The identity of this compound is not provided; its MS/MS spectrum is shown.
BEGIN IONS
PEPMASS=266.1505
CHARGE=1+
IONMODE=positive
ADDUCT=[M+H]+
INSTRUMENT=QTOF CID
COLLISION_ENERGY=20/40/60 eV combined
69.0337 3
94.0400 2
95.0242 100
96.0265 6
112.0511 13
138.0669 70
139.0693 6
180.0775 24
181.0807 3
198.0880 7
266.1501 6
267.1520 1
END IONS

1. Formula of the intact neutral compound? C13H19N3O3
2. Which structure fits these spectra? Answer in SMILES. CC(CC(=O)O)NC(=O)c1ccnn1CC1CCC1
